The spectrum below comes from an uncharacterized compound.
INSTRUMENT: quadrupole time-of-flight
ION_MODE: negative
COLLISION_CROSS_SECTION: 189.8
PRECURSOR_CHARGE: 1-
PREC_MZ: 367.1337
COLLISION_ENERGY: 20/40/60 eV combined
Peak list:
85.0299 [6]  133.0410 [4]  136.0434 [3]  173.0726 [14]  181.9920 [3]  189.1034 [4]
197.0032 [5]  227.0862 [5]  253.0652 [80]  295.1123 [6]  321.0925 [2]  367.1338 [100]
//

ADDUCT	[M-H]-
FORMULA	C17H24N2O5S
SMILES	CCOC(=O)C1(C(=O)Nc2cccc(S(=O)(=O)NC(C)(C)C)c2)CC1
